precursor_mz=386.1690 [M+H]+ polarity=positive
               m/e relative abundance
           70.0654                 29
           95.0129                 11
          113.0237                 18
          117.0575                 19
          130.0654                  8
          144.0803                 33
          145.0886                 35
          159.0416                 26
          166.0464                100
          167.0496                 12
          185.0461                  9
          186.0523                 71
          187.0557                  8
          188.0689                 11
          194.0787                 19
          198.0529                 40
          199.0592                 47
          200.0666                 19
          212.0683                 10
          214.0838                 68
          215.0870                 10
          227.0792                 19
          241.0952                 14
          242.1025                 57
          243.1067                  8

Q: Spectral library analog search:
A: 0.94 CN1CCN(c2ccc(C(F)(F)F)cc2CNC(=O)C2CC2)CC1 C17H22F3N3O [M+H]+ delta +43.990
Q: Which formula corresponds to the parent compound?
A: C18H22F3N3O3
Q: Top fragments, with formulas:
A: 214.0838 C11H11F3N+, 186.0523 C9H7F3N+, 166.0464 C9H6F2N+
Q: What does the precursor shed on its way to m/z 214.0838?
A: C7H12N2O3
Q: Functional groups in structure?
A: carboxylic acid, amide, tertiary amine, aniline nitrogen, benzene ring, piperazine, trifluoromethyl
Q: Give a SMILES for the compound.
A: CN1CCN(c2ccc(C(F)(F)F)cc2CNC(=O)C2(C(=O)O)CC2)CC1
Q: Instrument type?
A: Bruker timsTOF Pro 2
Q: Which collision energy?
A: 60 eV
Q: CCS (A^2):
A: 185.4
